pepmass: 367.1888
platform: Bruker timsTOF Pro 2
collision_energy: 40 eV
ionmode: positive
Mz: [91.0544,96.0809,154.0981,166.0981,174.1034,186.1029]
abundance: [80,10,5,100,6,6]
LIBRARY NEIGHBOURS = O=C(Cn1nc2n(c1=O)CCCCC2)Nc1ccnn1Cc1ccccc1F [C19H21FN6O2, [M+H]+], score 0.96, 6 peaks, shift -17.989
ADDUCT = [M+H]+
CANDIDATE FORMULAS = C19H22N6O2 (+3.0 ppm), C15H28ClFN4O3 (-5.1 ppm), C17H32Cl2N2O2 (-7.0 ppm); 59 CHNOPSFCl formulas within 10 ppm
FORMULA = C19H22N6O2
DIAGNOSTIC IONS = 91.0544 = benzyl/tropylium
GROUPS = amide, benzene ring, pyrazole
SMILES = O=C(Cn1nc2n(c1=O)CCCCC2)Nc1ccnn1Cc1ccccc1
